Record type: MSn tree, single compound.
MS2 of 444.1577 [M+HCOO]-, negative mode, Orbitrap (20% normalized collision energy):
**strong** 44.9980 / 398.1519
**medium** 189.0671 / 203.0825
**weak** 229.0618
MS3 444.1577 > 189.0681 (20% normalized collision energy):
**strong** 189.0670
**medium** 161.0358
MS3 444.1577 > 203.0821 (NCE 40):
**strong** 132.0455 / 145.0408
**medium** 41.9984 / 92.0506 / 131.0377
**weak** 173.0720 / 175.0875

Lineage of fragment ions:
C22H23FN3O6- -(C11H12FNO4)-> C11H11N2O2-
FORMULA	C21H22FN3O4
SMILES	C(C)(NC(=O)Cn1c(=O)n(CC)c(=O)c2ccccc21)c1cc(F)ccc1OC
